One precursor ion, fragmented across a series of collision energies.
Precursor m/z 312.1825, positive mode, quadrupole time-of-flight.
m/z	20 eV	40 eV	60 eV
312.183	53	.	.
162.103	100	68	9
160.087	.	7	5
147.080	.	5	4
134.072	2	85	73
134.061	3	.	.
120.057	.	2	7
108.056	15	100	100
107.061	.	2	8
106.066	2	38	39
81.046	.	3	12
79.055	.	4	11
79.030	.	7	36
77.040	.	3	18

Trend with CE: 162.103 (C9H12N3+) dominant early, 108.056 (C5H6N3+) dominant late.
What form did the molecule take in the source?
[M+H]+
What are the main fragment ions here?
162.103 C9H12N3+, 134.072 C7H8N3+, 108.056 C5H6N3+, 106.066 C7H8N+, 81.046 C4H5N2+, 79.030 C4H3N2+, 77.040 C6H5+
Write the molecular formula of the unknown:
C17H21N5O
Connectivity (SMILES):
Cc1cnc(C(=O)NC2CCN(c3ncccn3)CC2)c(C)c1
